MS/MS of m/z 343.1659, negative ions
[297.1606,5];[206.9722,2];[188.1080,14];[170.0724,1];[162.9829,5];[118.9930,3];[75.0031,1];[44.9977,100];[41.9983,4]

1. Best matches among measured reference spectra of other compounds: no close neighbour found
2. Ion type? [M+HCOO]-
3. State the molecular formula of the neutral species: C18H22N2O2
4. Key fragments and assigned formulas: 297.1606 C18H21N2O2-; 188.1080 C12H14NO-; 41.9983 CNO-
5. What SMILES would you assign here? Cc1noc(C)c1CNC(=O)CC1CCCc2ccccc21
6. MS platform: Orbitrap ID-X, MSn scans merged into one pseudo-MS2
7. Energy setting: NCE 15/20/40/60 merged
